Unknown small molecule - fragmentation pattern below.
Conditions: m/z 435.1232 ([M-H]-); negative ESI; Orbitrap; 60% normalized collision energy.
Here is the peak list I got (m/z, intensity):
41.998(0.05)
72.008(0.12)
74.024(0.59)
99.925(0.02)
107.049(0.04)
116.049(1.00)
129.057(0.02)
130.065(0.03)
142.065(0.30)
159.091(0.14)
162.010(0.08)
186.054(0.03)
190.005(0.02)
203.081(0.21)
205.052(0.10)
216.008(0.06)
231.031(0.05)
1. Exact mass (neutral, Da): 436.1302
2. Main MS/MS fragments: 41.998 CNO-
3. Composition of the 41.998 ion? CNO-
4. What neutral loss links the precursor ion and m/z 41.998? C22H20ClN3O2
5. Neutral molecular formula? C23H21ClN4O3
6. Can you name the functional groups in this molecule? carboxylic acid, amide, benzene ring, indole, pyrazole, aryl chloride
7. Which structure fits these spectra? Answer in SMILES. Cc1[nH]nc(-c2ccc(Cl)cc2)c1CC(=O)NC(Cc1c[nH]c2ccccc12)C(=O)O
